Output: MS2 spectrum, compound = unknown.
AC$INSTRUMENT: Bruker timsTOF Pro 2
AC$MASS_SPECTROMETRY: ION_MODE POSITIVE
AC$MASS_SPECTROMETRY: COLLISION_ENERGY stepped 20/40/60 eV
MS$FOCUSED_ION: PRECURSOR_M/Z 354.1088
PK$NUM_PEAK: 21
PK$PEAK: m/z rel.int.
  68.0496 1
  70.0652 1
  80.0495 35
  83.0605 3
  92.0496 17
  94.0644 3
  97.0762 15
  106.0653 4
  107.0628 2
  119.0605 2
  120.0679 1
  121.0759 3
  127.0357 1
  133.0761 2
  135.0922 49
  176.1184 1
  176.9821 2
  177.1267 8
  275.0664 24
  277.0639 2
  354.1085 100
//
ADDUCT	[M+H]+
PRECURSOR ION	C16H18F2N3O2S+
FORMULA	C16H17F2N3O2S
RDBE	9
SMILES	O=S(=O)(c1ccc(F)cc1F)N1CCN(Cc2ccncc2)CC1
NAME	1-(2,4-difluorobenzenesulfonyl)-4-[(pyridin-4-yl)methyl]piperazine
